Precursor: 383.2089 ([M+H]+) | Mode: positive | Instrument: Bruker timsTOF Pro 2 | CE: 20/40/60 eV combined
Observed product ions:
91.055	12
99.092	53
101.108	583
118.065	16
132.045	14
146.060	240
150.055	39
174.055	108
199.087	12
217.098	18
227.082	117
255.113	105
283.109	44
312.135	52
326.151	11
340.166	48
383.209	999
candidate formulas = C15H32Cl2N6O (+0.4 ppm), C18H33ClF2N2S (-1.3 ppm), C20H31ClN2O3 (-1.8 ppm), C21H26N4O3 (+3.0 ppm); 58 CHNOPSFCl formulas within 10 ppm
formula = C21H26N4O3
fragments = 255.113 C15H15N2O2+, 227.082 C13H11N2O2+, 174.055 C10H8NO2+, 146.060 C9H8NO+, 101.108 C5H13N2+
smiles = CN1CCN(C(=O)Cc2cccc(NC(=O)c3coc(C4CCC4)n3)c2)CC1
